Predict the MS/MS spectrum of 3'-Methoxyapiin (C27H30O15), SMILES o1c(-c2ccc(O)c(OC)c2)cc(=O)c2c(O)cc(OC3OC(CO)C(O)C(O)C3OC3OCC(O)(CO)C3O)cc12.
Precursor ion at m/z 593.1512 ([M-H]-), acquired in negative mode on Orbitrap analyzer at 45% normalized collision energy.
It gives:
      m/e     Abund     label
-----------------------------
 284.0325       163  C15H8O6-
 285.0404        25  C15H9O6-
 298.0482        32 C16H10O6-
 299.0559       999 C16H11O6-
